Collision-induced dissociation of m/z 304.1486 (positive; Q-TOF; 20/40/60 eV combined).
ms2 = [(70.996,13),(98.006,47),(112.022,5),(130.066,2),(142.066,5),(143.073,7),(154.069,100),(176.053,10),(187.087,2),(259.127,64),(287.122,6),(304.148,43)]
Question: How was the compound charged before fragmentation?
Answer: [M+H]+
Question: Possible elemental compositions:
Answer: C11H16F3N7 (-2.0 ppm), C10H20F3N3O4 (+2.4 ppm), C16H21N3OS (+2.6 ppm), C15H23ClFNO2 (+3.9 ppm), C8H17F4N7O (-5.8 ppm); 29 CHNOPSFCl formulas within 10 ppm
Question: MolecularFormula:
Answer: C16H21N3OS
Question: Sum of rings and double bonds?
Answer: 8
Question: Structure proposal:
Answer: CC(C)(C)c1nc(CNc2ccc(CC(N)=O)cc2)cs1
